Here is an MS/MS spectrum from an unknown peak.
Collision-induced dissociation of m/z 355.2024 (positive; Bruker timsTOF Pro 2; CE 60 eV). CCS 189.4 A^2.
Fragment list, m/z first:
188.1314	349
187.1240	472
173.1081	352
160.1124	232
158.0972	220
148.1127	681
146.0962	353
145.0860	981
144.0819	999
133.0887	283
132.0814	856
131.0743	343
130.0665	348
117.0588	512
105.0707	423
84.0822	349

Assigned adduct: [M+H]+. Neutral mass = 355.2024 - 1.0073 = 354.1951 Da.
A 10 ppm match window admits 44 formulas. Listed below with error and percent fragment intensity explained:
C18H27FN2O4 -1.0 ppm, 100%
C21H26N2O3 +2.2 ppm, 100%
C15H27N6O2P +5.1 ppm, 100%
C14H23FN8O2 +6.6 ppm, 100%
Parsimony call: C21H26N2O3 (+2.2 ppm, RDBE 10) beats C18H27FN2O4, which covers the fragments equally but needs more heteroatom kinds.
Major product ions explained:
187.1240 C12H15N2+, loss of C9H12O3
173.1081 C11H13N2+, loss of C10H14O3
148.1127 C10H14N+, loss of C11H13NO3
146.0962 C10H12N+, loss of C11H15NO3
144.0819 C10H10N+, loss of C11H17NO3
132.0814 C9H10N+, loss of C12H17NO3
117.0588 C8H7N+, loss of C13H20NO3
105.0707 C8H9+, loss of C13H18N2O3
84.0822 C5H10N+, loss of C16H17NO3
Observed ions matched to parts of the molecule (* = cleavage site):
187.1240 *N1CCN(c2cccc(C)c2C)CC1
117.0588 *N(*)c1cccc(C)c1C
105.0707 *c1cccc(C)c1C
Match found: C21H26N2O3 / c1ccc(C(=O)O)c(OCCN2CCN(c3cccc(C)c3C)CC2)c1
